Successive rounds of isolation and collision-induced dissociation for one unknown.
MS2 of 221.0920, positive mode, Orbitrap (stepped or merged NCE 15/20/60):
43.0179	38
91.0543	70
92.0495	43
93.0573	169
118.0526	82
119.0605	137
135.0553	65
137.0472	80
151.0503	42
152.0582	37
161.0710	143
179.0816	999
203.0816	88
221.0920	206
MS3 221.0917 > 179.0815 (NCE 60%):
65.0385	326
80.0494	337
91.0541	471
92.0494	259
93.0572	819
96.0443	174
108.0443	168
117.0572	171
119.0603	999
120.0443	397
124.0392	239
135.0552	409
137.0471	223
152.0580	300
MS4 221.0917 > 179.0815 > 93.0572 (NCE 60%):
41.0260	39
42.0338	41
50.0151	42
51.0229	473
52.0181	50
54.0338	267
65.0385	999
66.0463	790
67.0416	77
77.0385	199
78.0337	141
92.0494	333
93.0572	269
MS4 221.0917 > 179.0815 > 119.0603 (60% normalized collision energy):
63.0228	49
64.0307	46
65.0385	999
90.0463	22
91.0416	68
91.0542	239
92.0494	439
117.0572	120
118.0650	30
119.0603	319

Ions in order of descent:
C11H13N2O3+ -(C2H2O)-> C9H11N2O2+ -(C3H4NO2)-> C6H7N+
C11H13N2O3+ -(C2H2O)-> C9H11N2O2+ -(C2H4O2)-> C7H7N2+
1. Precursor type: [M+H]+
2. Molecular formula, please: C11H12N2O3
3. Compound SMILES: CC1CC(=O)Nc2cc(C(=O)O)ccc2N1
